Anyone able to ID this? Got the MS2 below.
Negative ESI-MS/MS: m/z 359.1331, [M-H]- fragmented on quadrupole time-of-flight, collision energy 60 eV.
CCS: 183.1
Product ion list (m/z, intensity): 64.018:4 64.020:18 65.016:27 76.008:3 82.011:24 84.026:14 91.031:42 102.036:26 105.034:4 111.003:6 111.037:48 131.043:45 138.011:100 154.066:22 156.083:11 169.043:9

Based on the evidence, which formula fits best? C18H18F2N4O2
Which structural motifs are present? amide, nitrile, benzene ring, pyrazole
SMILES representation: c1(C#N)cccc(C2(NC(=O)c3cnn(C)c3C(F)F)CCOCC2)c1
